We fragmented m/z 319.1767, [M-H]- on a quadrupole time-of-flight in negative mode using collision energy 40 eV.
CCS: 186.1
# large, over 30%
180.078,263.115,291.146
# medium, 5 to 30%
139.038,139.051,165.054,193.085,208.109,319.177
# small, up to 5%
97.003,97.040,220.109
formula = C16H24N4O3
smiles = Cn1nc(C(=O)NC2(C)CCC2)c(O)c1C(=O)NC1(C)CCC1
